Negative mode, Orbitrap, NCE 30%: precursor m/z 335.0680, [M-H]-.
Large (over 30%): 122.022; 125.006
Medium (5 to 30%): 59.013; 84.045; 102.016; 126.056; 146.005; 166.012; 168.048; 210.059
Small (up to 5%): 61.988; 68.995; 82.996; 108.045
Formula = C13H15F3N2O3S
Smiles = O=C(CC(=O)N1CCOC(c2cccs2)C1)NCC(F)(F)F
Name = 3-oxo-3-[2-(thiophen-2-yl)morpholin-4-yl]-N-(2,2,2-trifluoroethyl)propanamide
